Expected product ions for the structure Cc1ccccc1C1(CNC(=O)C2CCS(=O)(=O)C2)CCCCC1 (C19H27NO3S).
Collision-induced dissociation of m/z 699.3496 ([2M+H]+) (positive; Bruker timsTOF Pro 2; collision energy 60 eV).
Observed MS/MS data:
strong (>30%): 95.086 105.070 164.038
medium (5-30%): 147.013 176.037 258.117 258.125
Ion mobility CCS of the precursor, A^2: 261.0
